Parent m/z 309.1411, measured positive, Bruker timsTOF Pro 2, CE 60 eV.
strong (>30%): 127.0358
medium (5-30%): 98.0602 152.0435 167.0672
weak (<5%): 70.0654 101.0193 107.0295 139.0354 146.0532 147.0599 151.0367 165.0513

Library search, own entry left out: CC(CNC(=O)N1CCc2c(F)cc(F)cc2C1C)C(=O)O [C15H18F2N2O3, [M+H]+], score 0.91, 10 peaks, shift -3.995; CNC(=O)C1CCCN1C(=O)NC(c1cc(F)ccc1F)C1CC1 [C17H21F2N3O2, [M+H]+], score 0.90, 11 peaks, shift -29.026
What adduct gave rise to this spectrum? [M+H]+
Q: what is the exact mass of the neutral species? 308.1336
Empirical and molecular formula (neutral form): C16H18F2N2O2
Q: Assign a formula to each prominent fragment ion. 167.0672 C10H9F2+, 165.0513 C10H7F2+, 152.0435 C9H6F2+, 151.0367 C9H5F2+, 147.0599 C10H8F+, 127.0358 C7H5F2+, 98.0602 C5H8NO+
Output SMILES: O=C1CCCC(C(=O)NC2CCCc3c(F)cc(F)cc32)N1
